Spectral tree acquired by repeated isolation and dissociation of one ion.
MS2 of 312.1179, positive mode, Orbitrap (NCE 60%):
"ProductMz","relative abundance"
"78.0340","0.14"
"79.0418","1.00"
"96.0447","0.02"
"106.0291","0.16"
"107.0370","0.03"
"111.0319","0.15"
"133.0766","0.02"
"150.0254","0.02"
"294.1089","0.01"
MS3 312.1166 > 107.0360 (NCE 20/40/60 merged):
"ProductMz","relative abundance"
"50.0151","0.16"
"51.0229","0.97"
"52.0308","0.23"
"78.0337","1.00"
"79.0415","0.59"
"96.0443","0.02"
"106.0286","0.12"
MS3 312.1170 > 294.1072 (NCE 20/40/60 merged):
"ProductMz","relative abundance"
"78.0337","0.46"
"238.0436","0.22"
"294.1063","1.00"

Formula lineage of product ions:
C17H18N3OS+ -(C11H13N2S)-> C6H5NO+
C17H18N3OS+ -(H2O)-> C17H16N3S+
Which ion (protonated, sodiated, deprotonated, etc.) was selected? [M+H]+. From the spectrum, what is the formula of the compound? C17H17N3OS. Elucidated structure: CCC1CCc2c(sc(NC(=O)c3ccncc3)c2C#N)C1. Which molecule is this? N-(3-cyano-6-ethyl-4,5,6,7-tetrahydro-1-benzothiophen-2-yl)pyridine-4-carboxamide.
